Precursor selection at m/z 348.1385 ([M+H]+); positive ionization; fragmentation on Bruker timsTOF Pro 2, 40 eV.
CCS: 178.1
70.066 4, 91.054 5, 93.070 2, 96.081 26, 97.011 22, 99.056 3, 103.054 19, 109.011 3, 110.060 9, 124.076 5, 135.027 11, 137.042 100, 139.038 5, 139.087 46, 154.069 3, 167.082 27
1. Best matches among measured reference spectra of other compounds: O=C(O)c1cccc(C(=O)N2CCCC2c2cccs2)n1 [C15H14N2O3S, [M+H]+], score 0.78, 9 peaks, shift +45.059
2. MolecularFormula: C17H21N3O3S
3. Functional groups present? amide; imide; urea; pyrrolidine; thiophene
4. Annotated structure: CC1(C2CC2)NC(=O)N(CC(=O)N2CCCC2c2ccsc2)C1=O
